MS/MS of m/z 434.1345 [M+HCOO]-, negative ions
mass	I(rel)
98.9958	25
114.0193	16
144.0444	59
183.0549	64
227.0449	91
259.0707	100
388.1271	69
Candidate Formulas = C13H18F3N9S (+1.3 ppm), C12H17F2N9O4 (-2.2 ppm), C22H19N3O4 (-3.2 ppm); 62 CHNOPSFCl formulas within 5 ppm
Formula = C22H19N3O4
Precursor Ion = C23H20N3O6-
Neutral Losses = CH2O2 (formic acid from the adduct) to 388.1271
Class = Organic acids and derivatives / Carboxylic acids and derivatives
Smiles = O=c1cc(C(=O)NC(Cc2c[nH]c3ccccc23)C(=O)OC)c2ccccc2[nH]1
Instrument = Orbitrap ID-X, MSn scans merged into one pseudo-MS2
Collision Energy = stepped or merged NCE 15/20/40/60
